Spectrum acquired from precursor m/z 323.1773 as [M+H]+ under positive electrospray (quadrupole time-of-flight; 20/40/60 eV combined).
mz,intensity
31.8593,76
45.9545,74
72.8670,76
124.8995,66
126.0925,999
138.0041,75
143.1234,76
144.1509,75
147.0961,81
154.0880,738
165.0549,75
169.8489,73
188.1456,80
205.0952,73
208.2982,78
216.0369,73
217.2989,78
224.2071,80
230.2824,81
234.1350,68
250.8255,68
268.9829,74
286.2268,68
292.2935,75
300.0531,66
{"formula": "C17H23FN2O3", "fragments": "234.1350 C13H18N2O2+; 126.0925 C7H12NO+", "smiles": "CCC(C(=O)Nc1ccc(OC(C)C)cc1F)N1CCCC1=O", "name": "N-[2-fluoro-4-(propan-2-yloxy)phenyl]-2-(2-oxopyrrolidin-1-yl)butanamide"}
